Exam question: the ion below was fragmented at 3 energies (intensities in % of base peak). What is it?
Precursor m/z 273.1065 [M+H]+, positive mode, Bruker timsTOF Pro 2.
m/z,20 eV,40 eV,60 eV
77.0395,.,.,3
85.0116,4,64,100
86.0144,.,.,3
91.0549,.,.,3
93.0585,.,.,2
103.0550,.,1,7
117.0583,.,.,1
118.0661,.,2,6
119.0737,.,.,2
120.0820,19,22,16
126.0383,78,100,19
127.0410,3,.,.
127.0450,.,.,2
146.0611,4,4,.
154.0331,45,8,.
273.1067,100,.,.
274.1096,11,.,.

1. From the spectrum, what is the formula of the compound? C15H16N2OS
2. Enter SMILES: Cc1nc(CC(=O)N2CCc3ccccc32)c(C)s1
